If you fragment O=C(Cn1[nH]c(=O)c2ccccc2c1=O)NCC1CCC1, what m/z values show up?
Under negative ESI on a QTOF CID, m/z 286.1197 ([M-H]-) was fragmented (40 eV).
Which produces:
strong (>30%): 160.0278 [C8H4N2O2-] 161.0353 [C8H5N2O2-]
medium (5-30%): 146.0245 [C8H4NO2-]
CCS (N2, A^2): 170.3
